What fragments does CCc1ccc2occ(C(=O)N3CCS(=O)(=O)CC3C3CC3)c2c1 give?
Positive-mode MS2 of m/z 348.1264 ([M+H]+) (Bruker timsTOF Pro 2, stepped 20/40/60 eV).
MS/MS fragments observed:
TALL (> 30 %): m/z 173.0601 [C11H9O2+]
MEDIUM (5–30 %): m/z 115.0546 [C9H7+] 130.0417 [C9H6O+] 348.1268 [C18H22NO4S+]
SHORT (≤ 5 %): m/z 91.0544 [C7H7+] 117.0702 [C9H9+] 158.0368 [C10H6O2+] 216.1025 [C13H14NO2+]
